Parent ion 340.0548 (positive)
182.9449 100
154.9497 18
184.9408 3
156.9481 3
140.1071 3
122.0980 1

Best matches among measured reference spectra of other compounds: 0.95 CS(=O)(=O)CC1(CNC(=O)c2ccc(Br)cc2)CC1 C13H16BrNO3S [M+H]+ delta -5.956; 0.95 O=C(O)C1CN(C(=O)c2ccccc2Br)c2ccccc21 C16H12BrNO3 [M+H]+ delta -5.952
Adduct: [M+H]+
Monoisotopic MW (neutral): 339.0470
Which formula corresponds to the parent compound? C15H18BrNO3
What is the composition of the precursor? C15H19BrNO3+
Fragment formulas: 182.9449 C7H4BrO+, 154.9497 C6H4Br+
What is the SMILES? O=C(O)CCC1CCCCN1C(=O)c1ccccc1Br
Annotated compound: 3-[1-(2-bromobenzoyl)piperidin-2-yl]propanoic acid
Instrument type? Bruker timsTOF Pro 2
CE: 40 eV
Collision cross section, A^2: 163.0
